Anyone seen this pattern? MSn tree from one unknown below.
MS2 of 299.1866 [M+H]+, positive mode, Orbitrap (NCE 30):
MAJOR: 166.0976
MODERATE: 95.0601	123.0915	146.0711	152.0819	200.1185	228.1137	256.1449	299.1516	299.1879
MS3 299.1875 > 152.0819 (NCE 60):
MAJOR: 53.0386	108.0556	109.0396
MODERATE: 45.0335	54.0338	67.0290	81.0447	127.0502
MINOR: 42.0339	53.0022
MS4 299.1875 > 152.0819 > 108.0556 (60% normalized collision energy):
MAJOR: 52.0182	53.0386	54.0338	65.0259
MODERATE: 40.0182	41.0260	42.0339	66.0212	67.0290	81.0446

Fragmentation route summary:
C17H23N4O+ -(C10H13N)-> C7H10N3O+ -(C2H4O)-> C5H6N3+
Write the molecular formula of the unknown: C17H22N4O
Translate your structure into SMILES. Cc1cc(C(=O)N2CCN(C)C(Cc3ccccc3)C2)n[nH]1
Compound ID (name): 2-benzyl-1-methyl-4-(3-methyl-1H-pyrazole-5-carbonyl)piperazine
